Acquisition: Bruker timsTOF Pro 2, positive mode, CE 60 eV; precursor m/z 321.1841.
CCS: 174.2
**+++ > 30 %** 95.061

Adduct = [M+H]+
Candidate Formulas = C12H22F2N6O2 (-1.3 ppm), C15H21FN6O (+2.3 ppm), C17H27F3S (-5.4 ppm); 26 CHNOPSFCl formulas within 10 ppm
Formula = C15H21FN6O
Smiles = Cn1cc(CN2CC(F)CC2CNC(=O)Cc2ccn[nH]2)cn1
Name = N-{[(2S,4S)-4-fluoro-1-[(1-methyl-1H-pyrazol-4-yl)methyl]pyrrolidin-2-yl]methyl}-2-(1H-pyrazol-5-yl)acetamide
